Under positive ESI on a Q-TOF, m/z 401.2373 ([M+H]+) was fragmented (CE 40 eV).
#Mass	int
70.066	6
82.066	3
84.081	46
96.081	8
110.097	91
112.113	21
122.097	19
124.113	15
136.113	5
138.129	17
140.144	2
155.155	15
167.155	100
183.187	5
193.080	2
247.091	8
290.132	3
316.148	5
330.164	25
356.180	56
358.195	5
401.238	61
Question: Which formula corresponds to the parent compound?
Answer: C22H32N4OS
Question: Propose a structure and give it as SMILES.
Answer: CN1CCC2C(CCCN2CCC(=O)Nc2sc3c(c2C#N)CCCCC3)C1
Question: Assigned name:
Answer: N-{3-cyano-4H,5H,6H,7H,8H-cyclohepta[b]thiophen-2-yl}-3-(6-methyl-decahydro-1,6-naphthyridin-1-yl)propanamide
